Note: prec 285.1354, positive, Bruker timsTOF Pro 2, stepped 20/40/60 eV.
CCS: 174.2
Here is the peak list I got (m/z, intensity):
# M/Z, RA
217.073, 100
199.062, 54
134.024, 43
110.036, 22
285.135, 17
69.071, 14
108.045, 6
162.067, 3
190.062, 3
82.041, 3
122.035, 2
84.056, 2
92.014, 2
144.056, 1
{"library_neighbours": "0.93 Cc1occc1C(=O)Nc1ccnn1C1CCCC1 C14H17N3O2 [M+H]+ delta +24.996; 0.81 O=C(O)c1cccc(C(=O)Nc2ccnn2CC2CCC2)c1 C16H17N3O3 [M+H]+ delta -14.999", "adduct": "[M+H]+", "formula": "C15H16N4O2", "smiles": "Cc1oc(C#N)cc1C(=O)Nc1ccnn1C(C)C1CC1"}
